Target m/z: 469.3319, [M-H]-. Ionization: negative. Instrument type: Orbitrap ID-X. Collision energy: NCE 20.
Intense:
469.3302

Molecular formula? C30H46O4
